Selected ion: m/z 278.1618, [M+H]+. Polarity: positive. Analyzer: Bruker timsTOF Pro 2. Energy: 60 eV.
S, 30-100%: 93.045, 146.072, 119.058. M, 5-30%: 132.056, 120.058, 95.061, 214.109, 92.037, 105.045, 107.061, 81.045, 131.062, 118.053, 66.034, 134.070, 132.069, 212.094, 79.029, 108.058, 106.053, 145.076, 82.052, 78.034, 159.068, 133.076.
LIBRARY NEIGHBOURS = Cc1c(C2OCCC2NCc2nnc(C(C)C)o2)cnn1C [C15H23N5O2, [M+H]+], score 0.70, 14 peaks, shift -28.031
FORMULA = C13H19N5O2
FRAGMENTS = 146.072 C8H8N3+; 132.056 C7H6N3+; 93.045 C5H5N2+
RDBE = 7
SMILES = COCC(O)CN(C)c1ccc(-n2ccc(C)n2)nn1
